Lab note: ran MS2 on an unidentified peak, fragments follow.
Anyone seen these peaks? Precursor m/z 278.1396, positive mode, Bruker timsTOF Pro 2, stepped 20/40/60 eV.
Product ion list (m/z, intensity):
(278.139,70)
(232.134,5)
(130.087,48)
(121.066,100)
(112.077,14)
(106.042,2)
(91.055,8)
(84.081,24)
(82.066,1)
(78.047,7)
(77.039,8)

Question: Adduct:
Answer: [M+H]+
Question: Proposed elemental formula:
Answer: C15H19NO4
Question: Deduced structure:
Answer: C(C(=O)N1CCC(C)(C(=O)O)C1)c1ccc(OC)cc1
Question: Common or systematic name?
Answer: 1-[2-(4-methoxyphenyl)acetyl]-3-methylpyrrolidine-3-carboxylic acid
